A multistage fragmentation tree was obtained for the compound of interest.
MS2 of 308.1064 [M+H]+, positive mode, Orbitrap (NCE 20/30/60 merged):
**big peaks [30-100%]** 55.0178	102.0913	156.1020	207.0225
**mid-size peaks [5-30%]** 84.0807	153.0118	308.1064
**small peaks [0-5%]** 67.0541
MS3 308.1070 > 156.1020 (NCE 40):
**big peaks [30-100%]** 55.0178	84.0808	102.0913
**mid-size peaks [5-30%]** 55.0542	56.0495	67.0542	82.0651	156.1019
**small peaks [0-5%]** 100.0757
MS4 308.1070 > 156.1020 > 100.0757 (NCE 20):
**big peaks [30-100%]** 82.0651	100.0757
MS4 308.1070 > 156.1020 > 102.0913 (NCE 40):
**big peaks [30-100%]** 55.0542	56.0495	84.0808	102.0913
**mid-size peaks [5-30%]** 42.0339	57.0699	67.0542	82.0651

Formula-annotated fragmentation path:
C14H18N3O3S+ -(C6H4N2OS)-> C8H14NO2+ -(C3H4O)-> C5H10NO+
C14H18N3O3S+ -(C6H4N2OS)-> C8H14NO2+ -(C3H2O)-> C5H12NO+
1. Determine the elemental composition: C14H17N3O3S
2. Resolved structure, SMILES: O=C(CCn1cnc2sccc2c1=O)N1CCC(CO)C1
